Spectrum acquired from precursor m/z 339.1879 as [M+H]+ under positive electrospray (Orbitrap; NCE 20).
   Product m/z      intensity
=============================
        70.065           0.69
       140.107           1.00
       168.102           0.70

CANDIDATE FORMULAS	C18H24F2N2O2 (+0.1 ppm), C19H28FO2P (-1.4 ppm), C14H31N2O3PS (+3.9 ppm); 18 CHNOPSFCl formulas within 5 ppm
FORMULA	C18H24F2N2O2
PRECURSOR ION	C18H25F2N2O2+
SMILES	CCN(Cc1c(F)cccc1F)C(=O)C1CCCN1C(=O)C(C)C
